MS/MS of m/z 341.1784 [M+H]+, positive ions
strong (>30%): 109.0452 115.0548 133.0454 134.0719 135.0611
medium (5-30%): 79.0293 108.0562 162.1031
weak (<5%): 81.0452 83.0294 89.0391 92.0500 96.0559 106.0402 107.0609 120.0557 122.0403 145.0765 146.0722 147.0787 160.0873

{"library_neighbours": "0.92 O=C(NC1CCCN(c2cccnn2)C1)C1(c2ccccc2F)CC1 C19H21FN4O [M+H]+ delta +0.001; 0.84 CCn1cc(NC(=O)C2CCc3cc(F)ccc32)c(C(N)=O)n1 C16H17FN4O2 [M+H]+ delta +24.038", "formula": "C19H21FN4O", "fragments": "135.0611 C9H8F+, 133.0454 C9H6F+, 115.0548 C9H7+, 109.0452 C7H6F+, 108.0562 C5H6N3+", "diagnostic_ions": "109.0452 = fluorobenzyl", "smiles": "O=C(NC1CCCN(c2ncccn2)C1)C1(c2ccc(F)cc2)CC1", "instrument": "Bruker timsTOF Pro 2", "collision_energy": "60 eV", "ccs": "178.1"}
